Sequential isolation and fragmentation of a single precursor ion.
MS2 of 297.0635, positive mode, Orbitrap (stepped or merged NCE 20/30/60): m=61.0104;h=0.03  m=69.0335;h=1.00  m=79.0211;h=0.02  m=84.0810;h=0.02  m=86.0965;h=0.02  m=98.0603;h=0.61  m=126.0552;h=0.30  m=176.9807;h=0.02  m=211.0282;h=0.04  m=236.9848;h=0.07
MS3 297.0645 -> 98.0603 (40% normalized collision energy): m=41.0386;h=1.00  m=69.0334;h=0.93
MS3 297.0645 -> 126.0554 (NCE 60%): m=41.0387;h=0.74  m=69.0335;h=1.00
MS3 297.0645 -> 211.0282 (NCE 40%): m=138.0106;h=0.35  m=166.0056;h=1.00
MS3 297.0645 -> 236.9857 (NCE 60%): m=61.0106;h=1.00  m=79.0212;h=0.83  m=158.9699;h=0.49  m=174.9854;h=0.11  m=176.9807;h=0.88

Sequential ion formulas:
C13H14ClN2O4+ -(C8H6ClNO3)-> C5H8NO+
C13H14ClN2O4+ -(C7H6ClNO2)-> C6H8NO2+
C13H14ClN2O4+ -(C4H6O2)-> C9H8ClN2O2+
C13H14ClN2O4+ -(H12O3)-> C13H2ClN2O+
ADDUCT	[M+H]+
FORMULA	C13H13ClN2O4
SMILES	C(=O)(O)c1cc(NC(=O)CNC(=O)C2CC2)ccc1Cl
